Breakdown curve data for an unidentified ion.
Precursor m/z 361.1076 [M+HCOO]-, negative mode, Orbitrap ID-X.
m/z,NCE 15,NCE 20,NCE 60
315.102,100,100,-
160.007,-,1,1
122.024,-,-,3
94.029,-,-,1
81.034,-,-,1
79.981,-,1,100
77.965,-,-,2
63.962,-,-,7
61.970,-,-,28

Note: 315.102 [C13H19N2O5S-] is the top peak at low CE, replaced by 79.981 [H2NO2S-] once the energy is high.
Question: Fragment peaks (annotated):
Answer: 315.102 C13H19N2O5S-; 79.981 H2NO2S-; 61.970 NOS-
Question: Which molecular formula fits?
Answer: C13H20N2O5S
Question: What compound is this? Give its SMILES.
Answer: CCC1(NC(=O)c2cc(S(N)(=O)=O)c(C)o2)CCOCC1
